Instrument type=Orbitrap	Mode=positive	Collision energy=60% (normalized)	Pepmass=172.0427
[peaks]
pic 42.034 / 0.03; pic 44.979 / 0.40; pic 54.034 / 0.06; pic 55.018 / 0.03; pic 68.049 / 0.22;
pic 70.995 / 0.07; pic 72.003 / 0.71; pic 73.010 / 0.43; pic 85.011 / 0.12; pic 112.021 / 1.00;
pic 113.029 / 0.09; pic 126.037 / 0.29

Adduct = [M+H]+
Neutral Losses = CH2O2 (formic acid (or H2O + CO)) to 126.037; C2H4O2 (acetic acid) to 112.021
Formula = C7H9NO2S
Rdbe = 4
Smiles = Cc1csc(CCC(=O)O)n1
